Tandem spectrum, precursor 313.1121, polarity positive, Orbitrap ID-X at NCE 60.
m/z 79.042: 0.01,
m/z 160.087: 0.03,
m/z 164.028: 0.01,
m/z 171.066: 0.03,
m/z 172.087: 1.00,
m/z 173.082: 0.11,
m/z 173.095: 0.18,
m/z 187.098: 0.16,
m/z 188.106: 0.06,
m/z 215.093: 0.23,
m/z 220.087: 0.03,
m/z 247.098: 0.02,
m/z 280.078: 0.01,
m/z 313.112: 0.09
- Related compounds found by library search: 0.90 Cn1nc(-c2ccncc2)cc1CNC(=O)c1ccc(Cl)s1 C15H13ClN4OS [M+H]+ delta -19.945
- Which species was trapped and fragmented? [M+H]+
- What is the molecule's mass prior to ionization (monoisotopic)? 312.1045
- Formula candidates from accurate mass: C16H16N4OS (+1.1 ppm), C8H17F5N4OS (+1.6 ppm), C12H21FO6S (+1.7 ppm); 23 CHNOPSFCl formulas within 5 ppm
- Provide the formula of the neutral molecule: C16H16N4OS
- Major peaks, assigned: 215.093 C11H11N4O+, 188.106 C10H12N4+, 187.098 C10H11N4+, 173.082 C9H9N4+, 172.087 C10H10N3+
- Suggested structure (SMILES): Cn1nc(-c2ccncc2)cc1CNC(=O)Cc1cccs1
